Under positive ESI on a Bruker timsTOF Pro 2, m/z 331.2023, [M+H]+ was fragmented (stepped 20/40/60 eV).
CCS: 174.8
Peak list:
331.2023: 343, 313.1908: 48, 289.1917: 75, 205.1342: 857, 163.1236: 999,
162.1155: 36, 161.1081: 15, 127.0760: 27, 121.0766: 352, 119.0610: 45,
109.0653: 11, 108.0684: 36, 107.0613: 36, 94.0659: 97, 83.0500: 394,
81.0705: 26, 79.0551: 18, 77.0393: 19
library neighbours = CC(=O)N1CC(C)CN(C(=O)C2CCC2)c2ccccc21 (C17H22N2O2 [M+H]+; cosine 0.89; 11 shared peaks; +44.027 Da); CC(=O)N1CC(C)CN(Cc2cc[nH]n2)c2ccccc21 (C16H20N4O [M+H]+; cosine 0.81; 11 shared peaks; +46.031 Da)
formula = C19H26N2O3
fragments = 313.1908 C19H25N2O2+; 289.1917 C17H25N2O2+; 205.1342 C12H17N2O+; 163.1236 C10H15N2+; 121.0766 C7H9N2+; 119.0610 C7H7N2+; 94.0659 C6H8N+; 83.0500 C5H7O+
groups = amide; benzene ring
smiles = CC(=O)N1CC(C)CN(C(=O)CC2CCOCC2)c2ccccc21
